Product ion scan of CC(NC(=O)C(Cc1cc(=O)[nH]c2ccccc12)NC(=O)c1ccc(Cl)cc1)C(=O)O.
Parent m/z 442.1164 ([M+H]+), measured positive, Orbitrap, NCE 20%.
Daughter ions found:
LOW ABUNDANCE (below 5%): 258.1237
LESS ABUNDANT (5-30%): 138.9948 / 170.0602 / 198.0550 / 286.1189 / 325.0739 / 442.1164
ABUNDANT (above 30% of base peak): 287.1028 / 353.0686
